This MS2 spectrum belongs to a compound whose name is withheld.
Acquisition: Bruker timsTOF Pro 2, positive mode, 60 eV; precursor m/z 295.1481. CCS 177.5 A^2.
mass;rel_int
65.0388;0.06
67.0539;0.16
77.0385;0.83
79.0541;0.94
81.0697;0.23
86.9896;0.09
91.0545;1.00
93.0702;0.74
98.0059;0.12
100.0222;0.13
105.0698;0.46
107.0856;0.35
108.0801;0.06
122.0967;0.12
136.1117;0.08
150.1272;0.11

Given [M+H]+, one obtains M = 295.1481 - 1.0073 = 294.1408 Da.
Even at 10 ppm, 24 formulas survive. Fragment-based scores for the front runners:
C13H16F2N6 +1.3 ppm, 94%
C15H22N2O2S +2.1 ppm, 100%
C10H17F3N6O -2.6 ppm, 94%
C8H19FN8OS +7.4 ppm, 100%
C15H19FN2O3 +9.7 ppm, 94%
Rather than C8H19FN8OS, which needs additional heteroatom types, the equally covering C15H22N2O2S is selected (+2.1 ppm, RDBE 6).
Annotated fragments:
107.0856 C8H11+, loss of C7H12N2O2S
105.0698 C8H9+, loss of C7H14N2O2S
93.0702 C7H9+, loss of C8H14N2O2S
91.0545 C7H7+, loss of C8H16N2O2S
81.0697 C6H9+, loss of C9H14N2O2S
79.0541 C6H7+, loss of C9H16N2O2S
77.0385 C6H5+, loss of C9H18N2O2S
Annotation: Cc1ncc(C(=O)N2CCC3(CCC(O)CC3)CC2)s1, C15H22N2O2S
